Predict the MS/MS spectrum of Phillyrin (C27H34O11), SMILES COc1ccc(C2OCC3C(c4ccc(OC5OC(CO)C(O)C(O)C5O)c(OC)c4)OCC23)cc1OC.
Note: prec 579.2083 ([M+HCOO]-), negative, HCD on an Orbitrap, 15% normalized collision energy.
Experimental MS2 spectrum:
44.9978 : 77
161.0450 : 17
207.0501 : 11
371.1478 : 100
579.2067 : 25
